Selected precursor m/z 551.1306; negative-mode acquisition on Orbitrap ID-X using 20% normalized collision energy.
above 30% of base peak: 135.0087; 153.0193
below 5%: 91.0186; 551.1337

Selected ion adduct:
[M-H]-
Mass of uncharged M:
552.1376
Formulas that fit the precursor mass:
C28H23ClF2N4O4 (+0.5 ppm), C30H23F3O7 (-3.1 ppm), C33H21N4O3P (+5.0 ppm); 362 CHNOPSFCl formulas within 5 ppm
Candidate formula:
C28H23ClF2N4O4
Unsaturation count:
18
Any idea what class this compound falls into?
Benzene and substituted derivatives / Anilides
Proposed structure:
Cc1cnc(Cl)nc1-c1ccc(N(Cc2ccc(CNC(=O)C(F)F)cc2)C(=O)c2ccc(O)cc2O)cc1
